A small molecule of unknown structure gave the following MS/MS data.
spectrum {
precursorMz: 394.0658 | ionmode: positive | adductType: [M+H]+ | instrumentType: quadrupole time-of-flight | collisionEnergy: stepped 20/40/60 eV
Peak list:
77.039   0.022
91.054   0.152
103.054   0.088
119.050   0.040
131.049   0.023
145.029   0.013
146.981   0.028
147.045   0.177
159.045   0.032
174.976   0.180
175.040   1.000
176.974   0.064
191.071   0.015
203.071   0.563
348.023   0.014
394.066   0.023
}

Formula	C19H14ClF2NO4
Name	ethyl 3-{[(2-chloro-4,5-difluorophenyl)formamido]methyl}-1-benzofuran-2-carboxylate
Smiles	CCOC(=O)c1oc2ccccc2c1CNC(=O)c1cc(F)c(F)cc1Cl
